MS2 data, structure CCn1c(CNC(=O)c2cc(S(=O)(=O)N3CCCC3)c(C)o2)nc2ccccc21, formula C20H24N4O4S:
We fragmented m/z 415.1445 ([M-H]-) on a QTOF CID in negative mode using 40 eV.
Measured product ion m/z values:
{mz 214.055 rel 100 annotation C9H12NO3S-, mz 145.077 rel 4 annotation C9H9N2-, mz 143.988 rel 24, mz 117.045 rel 17 annotation C7H5N2-, mz 100.970 rel 4 annotation C3HO2S-, mz 80.028 rel 6, mz 65.003 rel 4}
